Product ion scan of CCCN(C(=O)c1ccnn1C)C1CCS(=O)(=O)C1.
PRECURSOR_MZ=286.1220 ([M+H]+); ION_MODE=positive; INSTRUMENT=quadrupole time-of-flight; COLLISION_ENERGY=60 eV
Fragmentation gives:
| m/z | intensidad |
| :-: | :-: |
| 81.0447 | 51 |
| 83.0604 | 52 |
| 95.0608 | 148 |
| 97.0764 | 65 |
| 109.0404 | 999 |
